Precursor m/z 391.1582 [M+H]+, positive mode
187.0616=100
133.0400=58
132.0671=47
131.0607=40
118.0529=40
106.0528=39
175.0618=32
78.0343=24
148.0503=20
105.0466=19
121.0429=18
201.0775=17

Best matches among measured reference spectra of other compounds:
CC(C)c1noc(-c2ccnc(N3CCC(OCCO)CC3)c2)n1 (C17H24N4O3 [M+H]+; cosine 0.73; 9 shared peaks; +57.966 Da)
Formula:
C19H20F2N4O3
Annotated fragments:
187.0616 C9H7N4O+; 133.0400 C7H5N2O+; 131.0607 C8H7N2+; 118.0529 C7H6N2+; 106.0528 C6H6N2+
Inferred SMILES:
CC(C)c1noc(-c2ccnc(NCC(O)COc3ccc(F)c(F)c3)c2)n1
MS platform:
Bruker timsTOF Pro 2
Energy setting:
60 eV
Collision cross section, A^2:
203.6
